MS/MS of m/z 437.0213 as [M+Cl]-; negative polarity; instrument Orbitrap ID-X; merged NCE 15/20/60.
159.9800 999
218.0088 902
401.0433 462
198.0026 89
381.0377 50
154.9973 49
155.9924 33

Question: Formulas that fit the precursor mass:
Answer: C16H16F2N2O4S2 (-0.1 ppm), C10H15F5N2O7S (-0.3 ppm), C16H16FO9P (+0.8 ppm); 131 CHNOPSFCl formulas within 5 ppm
Question: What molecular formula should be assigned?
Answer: C16H16F2N2O4S2
Question: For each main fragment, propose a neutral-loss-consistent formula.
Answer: 401.0433 C16H15F2N2O4S2-, 218.0088 C8H6F2NO2S-, 198.0026 C8H5FNO2S-
Question: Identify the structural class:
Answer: Benzene and substituted derivatives / Benzenesulfonamides
Question: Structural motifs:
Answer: amide; sulfonamide; thioether; benzene ring; aryl fluoride
Question: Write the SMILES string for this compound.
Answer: NC(=O)COc1c(F)cc(SCCNS(=O)(=O)c2ccccc2)cc1F
Question: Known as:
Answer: PEPA
